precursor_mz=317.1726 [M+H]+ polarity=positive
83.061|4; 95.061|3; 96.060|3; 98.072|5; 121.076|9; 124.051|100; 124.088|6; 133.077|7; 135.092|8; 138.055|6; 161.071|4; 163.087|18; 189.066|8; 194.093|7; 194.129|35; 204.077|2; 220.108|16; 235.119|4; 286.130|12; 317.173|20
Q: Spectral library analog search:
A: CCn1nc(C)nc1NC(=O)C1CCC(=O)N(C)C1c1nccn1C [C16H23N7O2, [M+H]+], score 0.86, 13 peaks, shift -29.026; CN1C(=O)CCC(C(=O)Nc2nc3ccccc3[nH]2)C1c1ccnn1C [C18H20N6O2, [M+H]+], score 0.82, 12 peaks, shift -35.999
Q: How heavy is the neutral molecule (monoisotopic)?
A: 316.1648
Q: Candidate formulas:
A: C15H20N6O2 (+1.7 ppm), C14H25ClN4O2 (-4.0 ppm), C17H26F2OS (-6.1 ppm), C9H25ClN6O4 (+8.7 ppm); 32 CHNOPSFCl formulas within 10 ppm
Q: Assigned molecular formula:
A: C15H20N6O2
Q: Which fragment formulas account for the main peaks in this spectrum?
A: 194.129 C10H16N3O+; 163.087 C9H11N2O+; 124.051 C5H6N3O+
Q: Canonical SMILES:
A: CN1C(=O)CCC(C(=O)Nc2nccn2C)C1c1nccn1C
Q: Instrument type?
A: Bruker timsTOF Pro 2
Q: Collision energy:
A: stepped 20/40/60 eV
Q: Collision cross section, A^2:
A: 174.9
